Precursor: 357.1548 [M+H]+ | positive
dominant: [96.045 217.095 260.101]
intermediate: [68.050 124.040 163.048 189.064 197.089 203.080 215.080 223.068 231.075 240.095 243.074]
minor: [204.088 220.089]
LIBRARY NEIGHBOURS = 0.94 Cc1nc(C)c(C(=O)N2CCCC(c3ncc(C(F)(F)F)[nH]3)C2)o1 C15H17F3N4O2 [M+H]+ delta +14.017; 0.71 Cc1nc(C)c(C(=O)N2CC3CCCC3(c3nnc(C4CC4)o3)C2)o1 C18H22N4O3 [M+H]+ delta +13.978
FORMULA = C16H19F3N4O2
FRAGMENTS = 260.101 C11H13F3N3O+; 243.074 C11H10F3N2O+; 240.095 C11H12F2N3O+; 217.095 C10H12F3N2+; 203.080 C9H10F3N2+; 163.048 C6H6F3N2+; 124.040 C6H6NO2+; 96.045 C5H6NO+
SMILES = Cc1nc(C)c(C(=O)N2CCCC(c3nc(C(F)(F)F)cn3C)C2)o1
INSTRUMENT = Bruker timsTOF Pro 2
COLLISION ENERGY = 40 eV
